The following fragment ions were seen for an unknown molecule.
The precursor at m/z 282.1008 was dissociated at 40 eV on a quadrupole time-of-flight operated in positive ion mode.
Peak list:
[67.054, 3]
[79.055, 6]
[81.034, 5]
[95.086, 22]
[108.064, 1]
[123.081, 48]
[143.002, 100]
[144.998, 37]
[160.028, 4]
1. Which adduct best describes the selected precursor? [M+H-H2O]+
2. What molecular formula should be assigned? C13H18ClN3O3
3. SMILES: Cn1cc(Cl)c(C(=O)NC2(CC(=O)O)CCCCC2)n1
